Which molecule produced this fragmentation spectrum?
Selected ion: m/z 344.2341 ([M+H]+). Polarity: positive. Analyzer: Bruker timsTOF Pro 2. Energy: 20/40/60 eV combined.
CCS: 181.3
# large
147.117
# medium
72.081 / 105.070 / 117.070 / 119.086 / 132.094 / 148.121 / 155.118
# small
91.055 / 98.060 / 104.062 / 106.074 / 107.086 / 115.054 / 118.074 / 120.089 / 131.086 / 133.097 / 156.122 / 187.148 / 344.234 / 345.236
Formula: C20H29N3O2
Name: 1-[(4-tert-butylphenyl)methyl]-3-[(1-cyclopropyl-5-oxopyrrolidin-3-yl)methyl]urea
Smiles: C1C(CNC(=O)NCc2ccc(C(C)(C)C)cc2)CC(=O)N1C1CC1
